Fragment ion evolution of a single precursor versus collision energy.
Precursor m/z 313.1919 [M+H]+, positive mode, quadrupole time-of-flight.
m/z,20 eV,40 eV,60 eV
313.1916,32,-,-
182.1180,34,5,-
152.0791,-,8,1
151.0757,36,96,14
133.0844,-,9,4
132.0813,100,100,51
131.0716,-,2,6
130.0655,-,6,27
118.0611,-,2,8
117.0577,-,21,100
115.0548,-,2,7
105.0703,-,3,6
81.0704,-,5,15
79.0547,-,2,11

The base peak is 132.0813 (C9H10N+) when the collision energy is low and 117.0577 (C8H7N+) when it is high.
{"fragments": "182.1180 C10H16NO2+, 151.0757 C9H11O2+, 132.0813 C9H10N+, 130.0655 C9H8N+, 117.0577 C8H7N+, 81.0704 C6H9+, 79.0547 C6H7+", "formula": "C19H24N2O2", "smiles": "Cc1oc(C(C)C)cc1C(=O)N(C)C1CCCc2cccnc21", "name": "N,2-dimethyl-5-(propan-2-yl)-N-(5,6,7,8-tetrahydroquinolin-8-yl)furan-3-carboxamide"}
